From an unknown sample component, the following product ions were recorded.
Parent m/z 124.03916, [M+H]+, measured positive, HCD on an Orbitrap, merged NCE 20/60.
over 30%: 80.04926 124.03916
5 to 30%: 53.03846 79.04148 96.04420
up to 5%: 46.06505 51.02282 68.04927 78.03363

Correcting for [M+H]+, the parent compound comes out at 124.03916 - 1.0073 = 123.0319 Da.
Only C6H5NO2 satisfies the 5 ppm criterion, deviating by -1.2 ppm (RDBE 5).
Fragment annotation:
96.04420 C5H6NO+, loss of carbon monoxide (CO)
80.04926 C5H6N+, loss of carbon dioxide (CO2)
79.04148 C5H5N+, loss of CHO2
78.03363 C5H4N+, loss of formic acid (or H2O + CO) (CH2O2)
Observed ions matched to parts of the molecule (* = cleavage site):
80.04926 *c1ccncc1
79.04148 *c1ccncc1
78.03363 *c1ccncc1
The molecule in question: Isonicotinic acid (C6H5NO2), SMILES O=C(O)c1ccncc1.
Biosynthetic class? Alkaloids / Nicotinic acid alkaloids / Pyridine alkaloids
